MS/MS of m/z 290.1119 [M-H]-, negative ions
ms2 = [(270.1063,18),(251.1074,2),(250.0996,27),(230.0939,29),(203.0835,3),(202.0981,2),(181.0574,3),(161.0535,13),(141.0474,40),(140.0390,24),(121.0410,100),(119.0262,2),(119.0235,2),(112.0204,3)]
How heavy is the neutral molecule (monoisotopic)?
291.1195
Candidate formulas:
C10H13N9O2 (-0.2 ppm), C12H16F3N3O2 (-1.0 ppm), C9H17N5O6 (+4.4 ppm), C12H22ClN3OS (+6.8 ppm); 24 CHNOPSFCl formulas within 10 ppm
What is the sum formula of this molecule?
C12H16F3N3O2
Which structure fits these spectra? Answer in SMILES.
Cc1noc(C)c1CNC(=O)C1CNCC1C(F)(F)F
Name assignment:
(3S,4S)-N-[(3,5-dimethyl-1,2-oxazol-4-yl)methyl]-4-(trifluoromethyl)pyrrolidine-3-carboxamide
MS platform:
Bruker timsTOF Pro 2
Which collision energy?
20 eV
CCS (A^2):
160.9
